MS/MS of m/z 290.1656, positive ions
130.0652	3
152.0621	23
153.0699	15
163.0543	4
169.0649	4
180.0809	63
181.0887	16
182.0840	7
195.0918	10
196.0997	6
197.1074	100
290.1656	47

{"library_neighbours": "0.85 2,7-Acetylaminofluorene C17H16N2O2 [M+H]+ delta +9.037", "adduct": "[M+H]+", "candidate_formulas": "C19H19N3 (+1.5 ppm), C8H22ClF2N7 (-3.5 ppm), C11H23N5O2S (+3.7 ppm), C18H24ClN (-4.9 ppm); 7 CHNOPSFCl formulas within 5 ppm", "formula": "C19H19N3", "fragments": "197.1074 C13H13N2+; 181.0887 C13H11N+; 180.0809 C13H10N+", "groups": "aniline nitrogen; benzene ring", "smiles": "Nc1ccc(C(c2ccc(N)cc2)c2ccc(N)cc2)cc1", "instrument": "Orbitrap ID-X, MSn scans merged into one pseudo-MS2", "collision_energy": "NCE 20/40/45/60 merged"}
